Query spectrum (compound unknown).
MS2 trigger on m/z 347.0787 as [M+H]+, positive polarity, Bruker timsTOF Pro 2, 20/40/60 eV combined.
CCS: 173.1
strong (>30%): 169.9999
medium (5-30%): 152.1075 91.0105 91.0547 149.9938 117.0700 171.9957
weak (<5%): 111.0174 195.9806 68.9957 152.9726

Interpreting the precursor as [M+H]+ gives M = 347.0787 - 1.0073, i.e. 346.0714 Da.
Accurate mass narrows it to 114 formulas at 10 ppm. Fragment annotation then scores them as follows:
C14H17F2N2O2PS -0.6 ppm, 100%
C13H13F3N4O2S +0.8 ppm, 100%
C11H15F4N2O4P +2.5 ppm, 98%
C12H12F2N4O6 -3.1 ppm, 99%
C8H14ClF3N8S +3.3 ppm, 96%
Equally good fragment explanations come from C13H13F3N4O2S and C14H17F2N2O2PS. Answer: C13H13F3N4O2S, with +0.8 ppm error and RDBE 8.
Breaking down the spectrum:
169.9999 C3H3F3N3S+, loss of C10H11NO2
152.1075 C9H14NO+, loss of C4F3N3OS
117.0700 C9H9+, loss of C4H5F3N4O2S
91.0547 C7H7+, loss of C6H7F3N4O2S; benzyl/tropylium
The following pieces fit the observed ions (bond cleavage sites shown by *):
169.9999 *Nc1nnc(C(F)(F)F)s1
152.1075 *NC(CO)Cc1ccccc1
117.0700 *CC(*)Cc1ccccc1
91.0547 *Cc1ccccc1
The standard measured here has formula C13H13F3N4O2S and structure O=C(Nc1nnc(C(F)(F)F)s1)NC(CO)Cc1ccccc1.
